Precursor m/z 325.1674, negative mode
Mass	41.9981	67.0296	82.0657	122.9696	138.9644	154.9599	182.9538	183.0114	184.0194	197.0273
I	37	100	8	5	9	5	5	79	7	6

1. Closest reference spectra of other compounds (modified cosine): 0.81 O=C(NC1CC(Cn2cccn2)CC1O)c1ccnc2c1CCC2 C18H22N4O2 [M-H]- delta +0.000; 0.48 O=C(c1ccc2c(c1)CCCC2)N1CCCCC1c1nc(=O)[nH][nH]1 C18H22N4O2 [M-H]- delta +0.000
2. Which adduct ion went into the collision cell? [M-H]-
3. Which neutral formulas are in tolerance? C10H24ClFN8O (+0.3 ppm), C18H22N4O2 (+1.2 ppm), C12H28Cl2N6 (-1.8 ppm), C18H30OS2 (+2.7 ppm), C10H26N6O4S (+3.2 ppm); 15 CHNOPSFCl formulas within 5 ppm
4. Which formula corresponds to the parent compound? C18H22N4O2
5. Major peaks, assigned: 82.0657 C5H8N-; 67.0296 C3H3N2-; 41.9981 CNO-
6. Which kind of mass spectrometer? Orbitrap ID-X
7. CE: NCE 60
